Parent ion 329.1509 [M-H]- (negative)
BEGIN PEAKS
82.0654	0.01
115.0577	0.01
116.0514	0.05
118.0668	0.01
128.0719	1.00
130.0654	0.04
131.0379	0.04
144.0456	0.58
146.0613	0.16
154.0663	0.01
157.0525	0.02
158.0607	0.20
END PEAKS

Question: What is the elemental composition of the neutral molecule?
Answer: C18H22N2O4
Question: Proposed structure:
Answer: O=C1Nc2ccccc2CC1CCC(=O)N1CCCCC1C(=O)O
Question: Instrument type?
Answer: Bruker timsTOF Pro 2
Question: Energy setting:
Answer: 60 eV
Question: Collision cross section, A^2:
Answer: 178.6
